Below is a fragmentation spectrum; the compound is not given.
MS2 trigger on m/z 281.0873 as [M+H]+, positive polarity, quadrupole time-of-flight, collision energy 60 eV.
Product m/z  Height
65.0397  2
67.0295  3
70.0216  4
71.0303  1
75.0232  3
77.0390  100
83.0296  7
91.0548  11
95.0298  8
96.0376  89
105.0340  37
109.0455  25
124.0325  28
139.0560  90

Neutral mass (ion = [M+H]+): 281.0873 - 1.0073 = 280.0800 Da.
Candidate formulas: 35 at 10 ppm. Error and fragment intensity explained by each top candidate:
C9H14F2N4O2S -1.9 ppm, 100%
C12H13FN4OS +2.2 ppm, 100%
C9H11F3N4O3 +6.1 ppm, 100%
C14H11F3N2O -8.3 ppm, 100%
Tie-break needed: C12H13FN4OS = C9H11F3N4O3 on fragment coverage. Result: C12H13FN4OS (+2.2 ppm, RDBE 8).
Here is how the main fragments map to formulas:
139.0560 C8H8FO+, loss of C4H6N4S
109.0455 C7H6F+, loss of C5H8N4OS; fluorobenzyl
105.0340 C7H5O+, loss of C5H9FN4S
96.0376 C6H5F+, loss of C6H9N4OS
77.0390 C6H5+, loss of C6H9FN4OS; phenyl
Give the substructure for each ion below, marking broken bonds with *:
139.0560 *Cc1ccc(OC)c(F)c1
109.0455 *Cc1ccc(*)c(F)c1
105.0340 *c1ccc(OC)c(*)c1
96.0376 *c1ccc(*)c(F)c1
Answer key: 2-{[(3-fluoro-4-methoxyphenyl)methyl]sulfanyl}pyrimidine-4,6-diamine (C12H13FN4OS); SMILES COc1ccc(CSc2nc(N)cc(N)n2)cc1F
